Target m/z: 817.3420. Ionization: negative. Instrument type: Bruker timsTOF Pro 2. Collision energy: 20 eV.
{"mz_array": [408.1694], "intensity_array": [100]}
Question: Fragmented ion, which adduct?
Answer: [2M-H]-
Question: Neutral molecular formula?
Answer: C21H23N5O4
Question: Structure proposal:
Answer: COC(=O)c1ccc(C)c(NC(=O)CCc2c(C)nc3c(C(N)=O)cnn3c2C)c1
